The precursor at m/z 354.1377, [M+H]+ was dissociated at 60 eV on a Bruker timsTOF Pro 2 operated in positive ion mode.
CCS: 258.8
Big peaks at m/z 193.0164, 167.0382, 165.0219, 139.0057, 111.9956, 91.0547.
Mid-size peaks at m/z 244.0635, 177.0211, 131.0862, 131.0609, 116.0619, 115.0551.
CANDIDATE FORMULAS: C20H20ClN3O (+2.6 ppm), C10H20FN7O4S (+6.4 ppm), C13H16F5N5O (+8.3 ppm); 67 CHNOPSFCl formulas within 10 ppm
FORMULA: C20H20ClN3O
DIAGNOSTIC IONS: 91.0547 = benzyl/tropylium
GROUPS: tertiary amine, benzene ring, pyridine, pyrrolidine, pyrimidine, aryl chloride
SMILES: c1(CC2CCN(Cc3cc(=O)n4cc(Cl)ccc4n3)C2)ccccc1
NAME: 2-[(3-benzylpyrrolidin-1-yl)methyl]-7-chloro-4H-pyrido[1,2-a]pyrimidin-4-one
